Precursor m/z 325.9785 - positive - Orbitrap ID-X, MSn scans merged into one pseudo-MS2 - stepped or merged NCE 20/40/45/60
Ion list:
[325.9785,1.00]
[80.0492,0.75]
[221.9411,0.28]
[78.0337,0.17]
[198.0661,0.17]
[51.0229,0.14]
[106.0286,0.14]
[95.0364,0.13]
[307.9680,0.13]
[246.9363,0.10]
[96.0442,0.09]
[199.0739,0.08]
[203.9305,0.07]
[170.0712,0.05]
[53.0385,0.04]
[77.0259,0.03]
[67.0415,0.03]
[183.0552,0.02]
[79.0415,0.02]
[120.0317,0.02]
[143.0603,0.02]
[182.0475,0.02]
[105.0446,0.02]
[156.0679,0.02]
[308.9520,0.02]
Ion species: [M+H]+
Empirical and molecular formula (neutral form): C11H8IN3O
Parent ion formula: C11H9IN3O+
Major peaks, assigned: 307.9680 C11H7IN3+; 198.0661 C11H8N3O+; 106.0286 C6H4NO+; 80.0492 C5H6N+; 78.0337 C5H4N+
RDBE: 9
Output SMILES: O=C(Nc1ccc(I)cn1)c1cccnc1
Best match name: N-(5-iodopyridin-2-yl)pyridine-3-carboxamide
